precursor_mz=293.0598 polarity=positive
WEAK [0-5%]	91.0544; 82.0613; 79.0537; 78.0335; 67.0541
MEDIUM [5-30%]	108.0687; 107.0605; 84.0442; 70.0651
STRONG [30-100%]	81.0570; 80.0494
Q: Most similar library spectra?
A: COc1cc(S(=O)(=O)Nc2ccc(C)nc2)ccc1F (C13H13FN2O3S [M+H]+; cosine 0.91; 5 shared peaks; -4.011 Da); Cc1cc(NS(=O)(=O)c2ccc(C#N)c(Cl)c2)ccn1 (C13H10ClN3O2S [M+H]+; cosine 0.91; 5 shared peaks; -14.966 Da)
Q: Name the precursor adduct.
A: [M+H]+
Q: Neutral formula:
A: C13H12N2O4S
Q: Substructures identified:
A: sulfonamide, benzene ring, pyridine
Q: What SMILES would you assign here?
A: Cc1cncc(NS(=O)(=O)c2ccc3c(c2)OCO3)c1
Q: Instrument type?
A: Bruker timsTOF Pro 2
Q: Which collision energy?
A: 60 eV
Q: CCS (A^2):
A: 168.2
